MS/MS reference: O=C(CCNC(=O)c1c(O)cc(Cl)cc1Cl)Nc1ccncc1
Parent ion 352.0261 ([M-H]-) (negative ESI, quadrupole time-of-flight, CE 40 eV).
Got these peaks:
124.9794  7
160.9566  100
203.9630  15
CCS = 174.8
